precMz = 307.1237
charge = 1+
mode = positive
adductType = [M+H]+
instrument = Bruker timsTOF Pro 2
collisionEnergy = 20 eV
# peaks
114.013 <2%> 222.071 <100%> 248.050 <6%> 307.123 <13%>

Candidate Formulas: C14H18N4O2S (+4.5 ppm), C16H16F2N2O2 (-5.1 ppm), C18H20ClFO (-7.3 ppm), C8H21Cl2FN6O (+8.6 ppm); 43 CHNOPSFCl formulas within 10 ppm
Formula: C14H18N4O2S
Smiles: O=C(Nc1nnc(Cc2cccc(OC)c2)s1)NC(C)C
Name: 1-{5-[(3-methoxyphenyl)methyl]-1,3,4-thiadiazol-2-yl}-3-(propan-2-yl)urea
